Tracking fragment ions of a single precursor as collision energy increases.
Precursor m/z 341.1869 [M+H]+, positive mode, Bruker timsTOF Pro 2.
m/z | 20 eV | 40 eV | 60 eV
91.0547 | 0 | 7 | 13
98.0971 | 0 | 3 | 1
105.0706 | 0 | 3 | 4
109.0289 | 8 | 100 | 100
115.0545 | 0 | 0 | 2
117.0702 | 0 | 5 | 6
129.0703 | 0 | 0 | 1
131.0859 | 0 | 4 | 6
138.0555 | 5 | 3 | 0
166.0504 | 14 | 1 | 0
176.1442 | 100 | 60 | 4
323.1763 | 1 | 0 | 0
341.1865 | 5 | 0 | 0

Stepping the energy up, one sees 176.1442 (C12H18N+) lose its lead to 109.0289 (C6H5O2+).
fragments	176.1442 C12H18N+, 166.0504 C8H8NO3+, 109.0289 C6H5O2+, 91.0547 C7H7+
formula	C20H24N2O3
smiles	C1CCC(c2ccccc2)CCN1C(=O)CNC(=O)c1ccoc1C
